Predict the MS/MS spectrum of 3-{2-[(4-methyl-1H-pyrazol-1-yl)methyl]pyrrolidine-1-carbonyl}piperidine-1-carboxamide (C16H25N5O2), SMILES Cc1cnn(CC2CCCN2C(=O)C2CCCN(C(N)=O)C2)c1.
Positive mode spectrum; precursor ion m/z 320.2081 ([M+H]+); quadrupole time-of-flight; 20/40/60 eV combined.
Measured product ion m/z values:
m/z: 83.0610 relInt: 5 label: C4H7N2+, m/z: 84.0814 relInt: 44 label: C5H10N+, m/z: 95.0608 relInt: 6 label: C5H7N2+, m/z: 152.1075 relInt: 32 label: C9H14NO+, m/z: 166.1343 relInt: 21 label: C9H16N3+,
m/z: 192.1136 relInt: 78 label: C10H14N3O+, m/z: 195.1497 relInt: 16 label: C11H19N2O+, m/z: 221.1296 relInt: 14 label: C12H17N2O2+, m/z: 238.1559 relInt: 23 label: C12H20N3O2+, m/z: 277.2026 relInt: 99 label: C15H25N4O+,
m/z: 303.1824 relInt: 100 label: C16H23N4O2+, m/z: 320.2087 relInt: 56 label: C16H26N5O2+
Ion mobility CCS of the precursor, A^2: 171.1
